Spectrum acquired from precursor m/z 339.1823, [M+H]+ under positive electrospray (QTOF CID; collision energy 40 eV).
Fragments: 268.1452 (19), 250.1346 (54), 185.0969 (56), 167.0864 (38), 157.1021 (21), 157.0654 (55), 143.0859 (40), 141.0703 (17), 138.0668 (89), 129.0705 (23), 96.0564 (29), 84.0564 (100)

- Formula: C19H22N4O2
- Best-matching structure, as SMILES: NC(=O)CCn1ccc(NC(=O)C2CC23CCCc2ccccc23)n1
